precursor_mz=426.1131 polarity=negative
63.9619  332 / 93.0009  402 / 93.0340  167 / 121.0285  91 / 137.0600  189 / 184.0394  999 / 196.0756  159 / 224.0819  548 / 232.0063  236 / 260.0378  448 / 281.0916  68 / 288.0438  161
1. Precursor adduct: [M-H]-
2. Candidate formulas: C21H21N3O5S (+0.4 ppm), C16H27ClF5NS2 (+2.4 ppm), C22H22FN3OS2 (+3.6 ppm); 106 CHNOPSFCl formulas within 5 ppm
3. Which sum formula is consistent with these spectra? C21H21N3O5S
4. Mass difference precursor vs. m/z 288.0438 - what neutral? C8H10O2
5. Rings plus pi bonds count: 13
6. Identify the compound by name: N-(4-(6-(ethylsulfonyl)pyridazin-3-yl)phenyl)-2,6-dimethoxybenzamide
7. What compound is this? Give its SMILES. CCS(=O)(=O)c1ccc(-c2ccc(NC(=O)c3c(OC)cccc3OC)cc2)nn1
8. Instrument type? Orbitrap ID-X
9. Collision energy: NCE 45
